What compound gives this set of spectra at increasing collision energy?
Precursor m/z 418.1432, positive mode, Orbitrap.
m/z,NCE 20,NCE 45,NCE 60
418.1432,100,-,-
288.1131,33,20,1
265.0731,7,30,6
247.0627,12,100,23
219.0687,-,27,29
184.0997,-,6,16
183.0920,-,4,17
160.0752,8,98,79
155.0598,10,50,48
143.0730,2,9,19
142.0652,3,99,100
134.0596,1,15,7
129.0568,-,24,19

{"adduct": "[M+H]+", "fragments": "288.1131 C18H14N3O+, 247.0627 C13H12ClN2O+, 219.0687 C12H12ClN2+, 184.0997 C12H12N2+, 183.0920 C12H11N2+, 155.0598 C10H7N2+, 134.0596 C8H8NO+, 129.0568 C9H7N+", "formula": "C23H20ClN5O", "smiles": "Cc1nn(Cc2cccc(C(=O)NN=Cc3cccc4cccnc34)c2)c(C)c1Cl"}
